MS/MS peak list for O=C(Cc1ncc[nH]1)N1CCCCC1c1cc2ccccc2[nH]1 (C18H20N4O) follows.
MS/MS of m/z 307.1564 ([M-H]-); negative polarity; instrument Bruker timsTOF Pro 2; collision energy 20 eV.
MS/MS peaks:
minor (<5%): 124.0521,225.1050. major (>30%): 107.0248,199.1240,307.1561.
CCS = 182.9
